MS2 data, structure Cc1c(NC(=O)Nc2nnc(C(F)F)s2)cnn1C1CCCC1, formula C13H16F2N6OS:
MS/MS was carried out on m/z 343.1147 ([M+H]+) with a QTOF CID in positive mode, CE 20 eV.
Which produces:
98.0718: 6
124.0510: 24
152.0095: 7
166.1344: 55
192.1141: 100
275.0530: 17
343.1154: 67
